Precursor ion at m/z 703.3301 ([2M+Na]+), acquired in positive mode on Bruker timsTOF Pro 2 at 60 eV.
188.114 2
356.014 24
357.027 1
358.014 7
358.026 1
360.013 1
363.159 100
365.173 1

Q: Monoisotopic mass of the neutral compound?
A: 340.1699
Q: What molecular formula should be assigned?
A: C19H21FN4O
